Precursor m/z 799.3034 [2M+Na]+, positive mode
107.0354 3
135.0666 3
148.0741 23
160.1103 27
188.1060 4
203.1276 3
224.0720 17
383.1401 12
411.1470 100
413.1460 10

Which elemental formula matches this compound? C19H24N4O3S
Notes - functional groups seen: amide, sulfone, benzene ring
Structure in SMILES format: O=C(Cn1cc(-c2ccccc2)nn1)N(C1CCCC1)C1CCS(=O)(=O)C1
Which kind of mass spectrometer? Bruker timsTOF Pro 2
Collision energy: 60 eV
Collision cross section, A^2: 273.3
